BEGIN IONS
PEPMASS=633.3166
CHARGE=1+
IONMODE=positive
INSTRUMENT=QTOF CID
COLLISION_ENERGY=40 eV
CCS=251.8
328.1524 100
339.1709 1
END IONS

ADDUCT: [2M+Na]+
NEUTRAL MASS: 305.1627
FORMULA: C17H23NO4
FRAGMENTS: 328.1524 C17H23NNaO4+
